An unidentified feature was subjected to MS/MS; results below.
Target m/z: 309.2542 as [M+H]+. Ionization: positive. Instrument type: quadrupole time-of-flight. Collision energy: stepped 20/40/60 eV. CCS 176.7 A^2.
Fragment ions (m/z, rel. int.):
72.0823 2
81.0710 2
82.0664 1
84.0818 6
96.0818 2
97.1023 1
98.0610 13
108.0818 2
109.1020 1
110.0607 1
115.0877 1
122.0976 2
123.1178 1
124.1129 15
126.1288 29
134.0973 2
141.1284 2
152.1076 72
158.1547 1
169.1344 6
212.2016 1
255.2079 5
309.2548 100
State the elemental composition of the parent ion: C18H33N2O2+. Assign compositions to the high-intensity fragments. 152.1076 C9H14NO+, 126.1288 C8H16N+, 124.1129 C8H14N+. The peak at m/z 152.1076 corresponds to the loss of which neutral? C9H19NO. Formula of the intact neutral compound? C18H32N2O2. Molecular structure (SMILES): CC(C)(CNC(=O)N(CC1CC1)C1CCC1)C1CCOCC1. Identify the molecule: 3-cyclobutyl-3-(cyclopropylmethyl)-1-[2-methyl-2-(oxan-4-yl)propyl]urea.
